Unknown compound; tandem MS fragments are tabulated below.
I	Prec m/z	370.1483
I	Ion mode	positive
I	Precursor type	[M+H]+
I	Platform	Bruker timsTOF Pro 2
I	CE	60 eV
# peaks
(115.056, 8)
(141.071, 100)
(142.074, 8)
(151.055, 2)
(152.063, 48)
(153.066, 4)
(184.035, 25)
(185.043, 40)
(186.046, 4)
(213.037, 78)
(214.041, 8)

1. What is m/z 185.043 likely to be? C12H9S+
2. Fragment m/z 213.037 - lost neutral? C8H15NO2
3. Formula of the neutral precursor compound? C21H23NO3S
4. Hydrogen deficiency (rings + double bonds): 11
5. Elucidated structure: C1Cc2ccccc2-c2sc(C(=O)N3CCCC(C(=O)OCC)C3)cc21
